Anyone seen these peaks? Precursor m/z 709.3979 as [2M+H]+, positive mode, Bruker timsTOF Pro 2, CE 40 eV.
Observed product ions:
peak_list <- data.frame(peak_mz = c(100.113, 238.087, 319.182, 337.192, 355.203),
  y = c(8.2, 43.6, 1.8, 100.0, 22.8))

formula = C21H26N2O3
fragments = 355.203 C21H27N2O3+; 337.192 C21H25N2O2+; 238.087 C15H12NO2+
rdbe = 10
smiles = CCN(CC(C)(C)O)C(=O)c1ccc(C)c(NC(=O)c2ccccc2)c1
